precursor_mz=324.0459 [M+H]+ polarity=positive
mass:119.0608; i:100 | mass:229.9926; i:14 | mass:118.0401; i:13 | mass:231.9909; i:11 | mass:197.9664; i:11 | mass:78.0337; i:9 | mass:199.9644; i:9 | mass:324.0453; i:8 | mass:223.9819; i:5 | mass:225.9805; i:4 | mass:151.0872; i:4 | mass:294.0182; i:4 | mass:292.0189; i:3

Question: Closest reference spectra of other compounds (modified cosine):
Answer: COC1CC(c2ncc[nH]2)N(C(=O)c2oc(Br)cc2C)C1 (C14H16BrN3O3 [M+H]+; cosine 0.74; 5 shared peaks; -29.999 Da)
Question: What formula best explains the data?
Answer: C12H14BrN5O
Question: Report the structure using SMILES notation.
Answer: COC1CC(c2ncc[nH]2)N(c2ncncc2Br)C1
Question: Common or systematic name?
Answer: 5-bromo-4-[(4R)-2-(1H-imidazol-2-yl)-4-methoxypyrrolidin-1-yl]pyrimidine
Question: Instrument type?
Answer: Bruker timsTOF Pro 2
Question: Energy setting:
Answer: 20/40/60 eV combined
Question: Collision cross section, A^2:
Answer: 163.2
